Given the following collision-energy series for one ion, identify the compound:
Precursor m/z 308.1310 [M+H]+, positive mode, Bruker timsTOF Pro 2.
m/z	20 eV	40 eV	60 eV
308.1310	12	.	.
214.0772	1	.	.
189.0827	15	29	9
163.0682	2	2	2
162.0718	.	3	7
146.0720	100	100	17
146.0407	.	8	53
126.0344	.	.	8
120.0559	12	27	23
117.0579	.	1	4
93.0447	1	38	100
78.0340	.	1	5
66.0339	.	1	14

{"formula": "C17H14FN5", "smiles": "n1nc(C(C)Nc2ccc3ccc(F)cc3n2)n2ccccc12", "name": "7-fluoro-N-(1-{[1,2,4]triazolo[4,3-a]pyridin-3-yl}ethyl)quinolin-2-amine"}
